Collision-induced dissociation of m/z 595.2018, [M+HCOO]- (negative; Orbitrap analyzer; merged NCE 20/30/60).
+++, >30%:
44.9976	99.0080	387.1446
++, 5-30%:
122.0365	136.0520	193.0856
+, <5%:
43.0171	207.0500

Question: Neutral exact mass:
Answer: 550.2050
Question: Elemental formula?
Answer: C27H34O12
Question: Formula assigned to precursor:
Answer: C28H35O14-
Question: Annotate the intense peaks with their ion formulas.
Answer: 193.0856 C11H13O3-; 99.0080 C4H3O3-; 44.9976 CHO2-
Question: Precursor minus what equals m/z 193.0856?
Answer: C17H22O11
Question: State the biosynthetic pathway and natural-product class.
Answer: Shikimates and Phenylpropanoids / Lignans / Dibenzylbutyrolactone lignans
Question: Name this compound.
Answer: Tracheloside
Question: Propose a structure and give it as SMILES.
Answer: COc1ccc(CC2COC(=O)C2(O)Cc2ccc(OC3OC(CO)C(O)C(O)C3O)c(OC)c2)cc1OC
Question: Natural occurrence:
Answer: Trachelospermum asiaticum, Carthamus tinctorius and 3 more
